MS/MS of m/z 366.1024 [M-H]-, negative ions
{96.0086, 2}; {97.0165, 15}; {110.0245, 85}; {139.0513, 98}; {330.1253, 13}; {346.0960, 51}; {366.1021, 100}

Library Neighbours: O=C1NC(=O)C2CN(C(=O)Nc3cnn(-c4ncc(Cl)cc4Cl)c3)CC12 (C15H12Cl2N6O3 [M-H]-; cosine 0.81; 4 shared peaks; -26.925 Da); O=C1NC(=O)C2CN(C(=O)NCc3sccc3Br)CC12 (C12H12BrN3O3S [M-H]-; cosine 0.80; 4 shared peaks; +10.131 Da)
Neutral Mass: 367.1099
Candidate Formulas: C17H19ClFN3O3 (-0.6 ppm), C9H21Cl2F2N7O2 (-1.4 ppm), C9H20ClF2N5O6 (+7.2 ppm); 109 CHNOPSFCl formulas within 10 ppm
Formula: C17H19ClFN3O3
Precursor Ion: C17H18ClFN3O3-
Neutral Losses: FH (hydrogen fluoride) to 346.0960
Groups: imide; urea; benzene ring; pyrrolidine; aryl fluoride; aryl chloride
Smiles: C(=O)(NCC(C)(C)c1c(F)cccc1Cl)N1CC2C(=O)NC(=O)C2C1
Instrument: Bruker timsTOF Pro 2
Collision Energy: 20/40/60 eV combined
Ccs: 175.3
